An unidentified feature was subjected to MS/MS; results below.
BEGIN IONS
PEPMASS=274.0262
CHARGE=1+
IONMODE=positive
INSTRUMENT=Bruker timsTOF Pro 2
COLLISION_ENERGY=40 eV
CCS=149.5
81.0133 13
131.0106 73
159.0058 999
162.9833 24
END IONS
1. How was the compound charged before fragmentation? [M+H]+
2. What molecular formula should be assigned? C10H6F3N3OS
3. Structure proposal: Cc1nsc(NC(=O)c2c(F)cc(F)cc2F)n1
